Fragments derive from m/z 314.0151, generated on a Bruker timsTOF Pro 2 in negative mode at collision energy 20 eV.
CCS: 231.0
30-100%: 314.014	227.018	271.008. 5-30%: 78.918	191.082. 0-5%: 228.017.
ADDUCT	[M-H]-
FORMULA	C11H14BrN3O3
NAME	2-(5-bromo-2,4-dioxo-1,2,3,4-tetrahydropyrimidin-1-yl)-N-[(2-methylcyclopropyl)methyl]acetamide
SMILES	CC1CC1CNC(=O)Cn1cc(Br)c(=O)[nH]c1=O
